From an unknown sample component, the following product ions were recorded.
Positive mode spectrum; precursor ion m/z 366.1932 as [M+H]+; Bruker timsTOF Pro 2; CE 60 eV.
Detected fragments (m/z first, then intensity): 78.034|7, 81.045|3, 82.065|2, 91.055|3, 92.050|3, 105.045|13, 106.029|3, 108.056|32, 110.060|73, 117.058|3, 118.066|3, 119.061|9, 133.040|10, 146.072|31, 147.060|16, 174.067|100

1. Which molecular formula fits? C20H23N5O2
2. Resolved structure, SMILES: Cc1cc2ncc(C(=O)N3CCC(Oc4ccncc4C)CC3)c(C)n2n1
